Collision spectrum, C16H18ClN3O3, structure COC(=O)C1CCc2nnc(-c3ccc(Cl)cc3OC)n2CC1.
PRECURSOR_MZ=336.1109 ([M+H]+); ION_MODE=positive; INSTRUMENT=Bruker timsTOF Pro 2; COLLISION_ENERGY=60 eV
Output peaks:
BEGIN PEAKS
262.0744 144 [C13H13ClN3O+]
260.0595 744 [C13H11ClN3O+]
246.0437 999 [C12H9ClN3O+]
244.0640 105 [C13H11ClN3+]
234.0433 530 [C11H9ClN3O+]
222.0438 129 [C10H9ClN3O+]
221.0360 125
218.0464 103 [C11H9ClN3+]
209.0359 194
168.0221 371
154.0065 289
141.0110 233 [C7H6ClO+]
END PEAKS
